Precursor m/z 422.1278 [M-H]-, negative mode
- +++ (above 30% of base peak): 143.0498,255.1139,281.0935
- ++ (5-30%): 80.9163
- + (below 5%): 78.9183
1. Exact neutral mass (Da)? 423.1350
2. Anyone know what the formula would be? C23H22ClN3O3
3. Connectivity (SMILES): N(N=C(C)CC(=O)Nc1cccc(Cl)c1C)C(=O)COc1ccc2ccccc2c1
4. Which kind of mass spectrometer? Orbitrap ID-X
5. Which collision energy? 15% (normalized)
